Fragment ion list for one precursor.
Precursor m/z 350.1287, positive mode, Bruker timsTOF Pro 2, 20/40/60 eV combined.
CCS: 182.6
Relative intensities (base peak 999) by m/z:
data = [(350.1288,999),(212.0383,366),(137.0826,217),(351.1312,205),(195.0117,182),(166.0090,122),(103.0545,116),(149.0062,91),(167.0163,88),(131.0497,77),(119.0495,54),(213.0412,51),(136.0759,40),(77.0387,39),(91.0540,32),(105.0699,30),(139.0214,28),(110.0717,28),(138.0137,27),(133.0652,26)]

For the [M+H]+ case the neutral comes to 350.1287 - 1.0073 = 349.1214 Da.
Taking C15H19N5O3S from the 79 candidates at 10 ppm (+1.6 ppm error, RDBE 9).
Fragment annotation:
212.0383 C9H10NO3S+, loss of C6H10N4
195.0117 C9H7O3S+, loss of C6H13N5
167.0163 C8H7O2S+, loss of C7H13N5O
149.0062 C8H5OS+, loss of C7H15N5O2
137.0826 C6H9N4+, loss of C9H11NO3S
131.0497 C9H7O+, loss of C6H13N5O2S
103.0545 C8H7+, loss of C7H13N5O3S
77.0387 C6H5+, loss of C9H15N5O3S; phenyl
Matched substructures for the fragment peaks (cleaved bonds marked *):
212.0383 *C(=O)c1cc(C)c(C)c(S(N)(=O)=O)c1
195.0117 *C(=O)c1cc(C)c(C)c(S(*)(=O)=O)c1
167.0163 *c1cc(C)c(C)c(S(*)(=O)=O)c1
137.0826 *N1CCn2c(C)nnc2C1
Final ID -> Cc1cc(C(=O)N2CCn3c(C)nnc3C2)cc(S(N)(=O)=O)c1C | C15H19N5O3S
